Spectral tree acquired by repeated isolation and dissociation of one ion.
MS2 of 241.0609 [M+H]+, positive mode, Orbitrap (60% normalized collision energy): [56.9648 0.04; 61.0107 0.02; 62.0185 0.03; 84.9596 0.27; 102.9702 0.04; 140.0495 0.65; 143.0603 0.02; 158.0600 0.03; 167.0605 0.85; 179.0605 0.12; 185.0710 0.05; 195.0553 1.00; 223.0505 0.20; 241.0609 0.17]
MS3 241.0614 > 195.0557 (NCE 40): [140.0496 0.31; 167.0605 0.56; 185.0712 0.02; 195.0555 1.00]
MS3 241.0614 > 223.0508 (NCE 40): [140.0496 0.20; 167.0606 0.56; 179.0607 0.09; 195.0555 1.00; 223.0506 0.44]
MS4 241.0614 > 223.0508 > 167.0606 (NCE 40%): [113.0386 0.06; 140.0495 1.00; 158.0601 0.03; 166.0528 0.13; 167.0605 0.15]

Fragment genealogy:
C13H9N2O3+ -(CH2O2)-> C12H7N2O+
C13H9N2O3+ -(H2O)-> C13H7N2O2+ -(C2O2)-> C11H7N2+
Q: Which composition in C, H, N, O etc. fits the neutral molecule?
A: C13H8N2O3
Q: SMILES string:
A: O=C(O)c1c[nH]c2c(ccc3cccnc32)c1=O
Q: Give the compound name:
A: 1,4-DPCA
